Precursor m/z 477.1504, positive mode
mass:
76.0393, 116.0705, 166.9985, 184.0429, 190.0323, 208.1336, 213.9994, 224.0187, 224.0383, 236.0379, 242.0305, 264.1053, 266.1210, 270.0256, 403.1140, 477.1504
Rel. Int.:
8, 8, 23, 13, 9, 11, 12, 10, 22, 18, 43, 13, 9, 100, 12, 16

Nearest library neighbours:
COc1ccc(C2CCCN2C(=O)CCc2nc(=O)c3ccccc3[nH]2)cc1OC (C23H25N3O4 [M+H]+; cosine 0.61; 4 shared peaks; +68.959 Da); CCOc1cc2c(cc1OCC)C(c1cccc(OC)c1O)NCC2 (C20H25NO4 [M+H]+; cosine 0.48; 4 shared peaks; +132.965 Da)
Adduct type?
[M+H]+
Predicted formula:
C23H28N2O5S2
Is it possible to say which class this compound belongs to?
Amino acids, peptides, and analogues
Identify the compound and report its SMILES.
CCOC(=O)C(CCc1ccccc1)NC1CSC(c2cccs2)CN(CC(=O)O)C1=O
Proposed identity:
Temocapril
MS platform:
Orbitrap ID-X
Energy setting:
NCE 20%
